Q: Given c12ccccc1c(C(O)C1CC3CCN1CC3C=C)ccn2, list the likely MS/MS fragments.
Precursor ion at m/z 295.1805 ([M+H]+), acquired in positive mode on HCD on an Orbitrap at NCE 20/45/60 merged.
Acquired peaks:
67.054 3 C5H7+
79.054 14 C6H7+
81.070 16 C6H9+
82.065 3 C5H8N+
130.065 5 C9H8N+
142.065 5 C10H8N+
143.073 3 C10H9N+
154.065 4 C11H8N+
156.081 5 C11H10N+
168.081 6 C12H10N+
277.170 8 C19H21N2+
295.181 100 C19H23N2O+
